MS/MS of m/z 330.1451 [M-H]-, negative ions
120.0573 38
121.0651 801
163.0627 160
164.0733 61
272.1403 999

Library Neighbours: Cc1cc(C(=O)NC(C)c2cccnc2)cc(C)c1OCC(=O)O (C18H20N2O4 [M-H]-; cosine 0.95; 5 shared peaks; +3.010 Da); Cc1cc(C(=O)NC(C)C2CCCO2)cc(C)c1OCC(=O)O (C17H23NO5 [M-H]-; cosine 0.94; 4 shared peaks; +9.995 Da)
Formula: C17H21N3O4
Precursor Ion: C17H20N3O4-
Fragments: 272.1403 C15H18N3O2-, 164.0733 C9H10NO2-, 163.0627 C9H9NO2-, 121.0651 C8H9O-, 120.0573 C6H6N3-
Smiles: Cc1cc(C(=O)NC(C)c2cnn(C)c2)cc(C)c1OCC(=O)O
Instrument: Bruker timsTOF Pro 2
Collision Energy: 40 eV
Ccs: 255.5
